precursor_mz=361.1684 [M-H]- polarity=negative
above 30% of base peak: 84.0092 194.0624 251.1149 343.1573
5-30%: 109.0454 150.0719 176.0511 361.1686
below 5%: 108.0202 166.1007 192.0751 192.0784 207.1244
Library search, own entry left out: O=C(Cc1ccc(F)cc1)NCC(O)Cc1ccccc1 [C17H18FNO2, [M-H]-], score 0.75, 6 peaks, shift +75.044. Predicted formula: C18H23FN4O3. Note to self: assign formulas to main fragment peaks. 251.1149 C11H15N4O3-, 194.0624 C10H9FNO2-, 84.0092 C3H2NO2-. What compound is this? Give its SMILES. O=C(NCC(O)Cc1cccc(F)c1)Nc1cnn(CC2CCCO2)c1. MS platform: Bruker timsTOF Pro 2. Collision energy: 20 eV. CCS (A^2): 196.1.
